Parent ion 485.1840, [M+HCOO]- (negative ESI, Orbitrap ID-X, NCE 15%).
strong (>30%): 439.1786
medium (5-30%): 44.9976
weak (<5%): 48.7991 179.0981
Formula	C23H25FN4O4
Groups	lactam, aniline nitrogen, urea, benzene ring, piperazine, aryl fluoride
Smiles	O=C(NC1CC(=O)N(c2ccc3c(c2)OCCO3)C1)N1CCN(c2ccc(F)cc2)CC1
